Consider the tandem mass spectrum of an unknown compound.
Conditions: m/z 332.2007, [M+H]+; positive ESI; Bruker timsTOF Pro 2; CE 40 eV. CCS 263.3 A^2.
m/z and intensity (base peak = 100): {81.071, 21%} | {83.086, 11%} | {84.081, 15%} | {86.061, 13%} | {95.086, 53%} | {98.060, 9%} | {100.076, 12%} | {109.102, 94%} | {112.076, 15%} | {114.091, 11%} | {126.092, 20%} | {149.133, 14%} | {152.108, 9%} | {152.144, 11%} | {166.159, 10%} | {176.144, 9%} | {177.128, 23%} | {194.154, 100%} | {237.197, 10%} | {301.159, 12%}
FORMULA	C15H29N3O3S
GROUPS	sulfonamide, urea
SMILES	CNS(=O)(=O)CCNC(=O)N1CCCC2(CCCCC2)CC1
